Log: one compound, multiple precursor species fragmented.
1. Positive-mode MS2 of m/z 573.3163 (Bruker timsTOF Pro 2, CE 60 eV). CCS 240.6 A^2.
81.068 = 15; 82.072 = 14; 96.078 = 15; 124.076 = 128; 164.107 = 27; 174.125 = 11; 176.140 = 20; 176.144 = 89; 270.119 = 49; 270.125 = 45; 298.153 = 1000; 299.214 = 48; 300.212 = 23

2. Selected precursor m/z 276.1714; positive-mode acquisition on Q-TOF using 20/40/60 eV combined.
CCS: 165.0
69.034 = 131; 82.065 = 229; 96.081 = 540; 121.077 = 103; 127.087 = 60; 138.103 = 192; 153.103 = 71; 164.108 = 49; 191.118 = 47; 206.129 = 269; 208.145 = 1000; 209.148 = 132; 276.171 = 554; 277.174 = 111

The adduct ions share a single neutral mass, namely 275.1635 from 573.3163 as [2M+Na]+, 275.1641 from 276.1714 as [M+H]+.
Question: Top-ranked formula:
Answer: C15H21N3O2
Question: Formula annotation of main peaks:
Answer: from the [M+H]+ precursor, 208.145 C11H18N3O+; 206.129 C11H16N3O+; 138.103 C7H12N3+; 96.081 C6H10N+; 82.065 C5H8N+
Question: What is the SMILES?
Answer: C1CC2CCC2(c2nnc(C(C)C)o2)N1C(=O)C1CC1
Question: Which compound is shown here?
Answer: rac-(1R,5R)-2-cyclopropanecarbonyl-1-[5-(propan-2-yl)-1,3,4-oxadiazol-2-yl]-2-azabicyclo[3.2.0]heptane
